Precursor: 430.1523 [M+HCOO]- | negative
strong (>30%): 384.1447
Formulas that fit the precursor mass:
C22H19N5O2 (+0.6 ppm), C16H25Cl2N7 (-2.0 ppm), C13H26Cl2FN7O (-4.9 ppm); 44 CHNOPSFCl formulas within 5 ppm
Best-fit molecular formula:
C22H19N5O2
Formula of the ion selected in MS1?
C23H20N5O4-
Annotated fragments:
384.1447 C22H18N5O2-
SMILES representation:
c1ccc(C#N)cc1C(=O)c1cnn(-c2cc(C(=O)NC3CC3)ccc2C)c1N
Substance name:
Acumapimod
MS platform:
Orbitrap ID-X
Which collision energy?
15% (normalized)
